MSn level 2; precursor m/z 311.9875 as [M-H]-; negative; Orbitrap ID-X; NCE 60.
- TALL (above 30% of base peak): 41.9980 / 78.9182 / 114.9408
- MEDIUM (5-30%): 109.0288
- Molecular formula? C12H12BrNO4
- The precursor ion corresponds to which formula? C12H11BrNO4-
- Label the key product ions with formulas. 109.0288 C6H5O2-; 78.9182 Br-; 41.9980 CNO-
- Informative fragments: 78.9182 = bromide, 41.9980 = cyanate
- Functional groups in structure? amide, alcohol, furan, aryl bromide
- Please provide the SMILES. O=C(NCCC(O)c1ccco1)c1ccc(Br)o1
